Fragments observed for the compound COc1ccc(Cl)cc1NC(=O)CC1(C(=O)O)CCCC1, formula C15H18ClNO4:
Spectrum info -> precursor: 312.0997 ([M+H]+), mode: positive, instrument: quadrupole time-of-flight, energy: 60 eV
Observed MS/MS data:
168.992 65
143.014 87
113.003 32
93.057 23
81.070 100 C6H9+
79.054 86 C6H7+
67.054 50 C5H7+
